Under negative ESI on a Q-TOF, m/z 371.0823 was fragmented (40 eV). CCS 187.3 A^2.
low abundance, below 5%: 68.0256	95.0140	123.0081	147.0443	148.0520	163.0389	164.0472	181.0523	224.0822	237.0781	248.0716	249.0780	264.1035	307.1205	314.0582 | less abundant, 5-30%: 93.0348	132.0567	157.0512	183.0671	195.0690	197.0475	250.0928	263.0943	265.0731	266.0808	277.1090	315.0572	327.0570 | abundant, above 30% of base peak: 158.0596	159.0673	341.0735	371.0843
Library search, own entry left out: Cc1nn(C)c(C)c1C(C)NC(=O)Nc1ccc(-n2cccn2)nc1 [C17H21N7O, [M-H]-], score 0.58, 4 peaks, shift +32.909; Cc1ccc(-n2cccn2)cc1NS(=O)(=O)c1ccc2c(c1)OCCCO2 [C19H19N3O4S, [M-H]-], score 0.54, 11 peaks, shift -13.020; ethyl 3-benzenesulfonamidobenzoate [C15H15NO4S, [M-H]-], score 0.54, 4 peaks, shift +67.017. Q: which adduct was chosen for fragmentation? [M-H]-. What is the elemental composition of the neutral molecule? C17H16N4O4S. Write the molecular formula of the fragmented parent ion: C17H15N4O4S-. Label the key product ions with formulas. 341.0735 C16H13N4O3S-; 327.0570 C15H11N4O3S-; 315.0572 C14H11N4O3S-; 159.0673 C8H7N4-; 93.0348 C6H5O-. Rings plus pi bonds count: 12. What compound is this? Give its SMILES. c12ccc(S(=O)(=O)Nc3cccc(-n4cnnc4)c3)cc1OCCCO2.
